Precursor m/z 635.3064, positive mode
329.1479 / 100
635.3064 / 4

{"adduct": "[2M+Na]+", "neutral_mass": "306.1580", "formula": "C16H22N2O4", "fragments": "329.1479 C16H22N2NaO4+", "instrument": "Bruker timsTOF Pro 2", "collision_energy": "20 eV", "ccs": "244.8"}
